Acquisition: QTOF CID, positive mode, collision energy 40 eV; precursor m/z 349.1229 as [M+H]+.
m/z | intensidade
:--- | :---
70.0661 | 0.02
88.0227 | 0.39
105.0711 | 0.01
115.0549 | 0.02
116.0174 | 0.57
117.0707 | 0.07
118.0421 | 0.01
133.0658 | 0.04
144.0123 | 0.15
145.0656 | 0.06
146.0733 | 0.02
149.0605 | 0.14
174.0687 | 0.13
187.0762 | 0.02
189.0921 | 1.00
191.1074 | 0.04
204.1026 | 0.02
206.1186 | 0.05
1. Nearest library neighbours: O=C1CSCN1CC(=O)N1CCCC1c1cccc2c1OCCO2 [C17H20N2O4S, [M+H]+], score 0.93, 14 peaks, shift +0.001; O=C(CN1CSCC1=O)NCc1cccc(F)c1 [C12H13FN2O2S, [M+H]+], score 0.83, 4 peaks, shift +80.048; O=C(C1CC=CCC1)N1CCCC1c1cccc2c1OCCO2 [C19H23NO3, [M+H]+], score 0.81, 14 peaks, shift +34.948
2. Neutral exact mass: 348.1144
3. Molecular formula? C17H20N2O4S
4. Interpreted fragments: 189.0921 C12H13O2+; 149.0605 C9H9O2+; 144.0123 C5H6NO2S+; 116.0174 C4H6NOS+; 88.0227 C3H6NS+
5. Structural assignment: O=C1CSCN1CC(=O)N1CCCC1c1ccc2c(c1)OCCO2
